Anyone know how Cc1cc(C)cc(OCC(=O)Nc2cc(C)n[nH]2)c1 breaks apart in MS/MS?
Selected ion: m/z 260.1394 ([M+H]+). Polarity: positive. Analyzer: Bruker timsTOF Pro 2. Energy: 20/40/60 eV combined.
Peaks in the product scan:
77.0388 19 C6H5+
79.0546 15 C6H7+
81.0451 9 C4H5N2+
83.0607 21 C4H7N2+
91.0544 10 C7H7+
93.0453 3
96.0560 20 C4H6N3+
97.0638 78
103.0545 11 C8H7+
105.0702 41 C8H9+
107.0860 7 C8H11+
108.0564 3 C5H6N3+
110.0718 100 C5H8N3+
115.0547 3 C9H7+
135.0811 45 C9H11O+
138.0668 66 C6H8N3O+
160.0761 16 C10H10NO+
215.1184 3
242.1298 43 C14H16N3O+
260.1402 27 C14H18N3O2+
CCS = 169.6
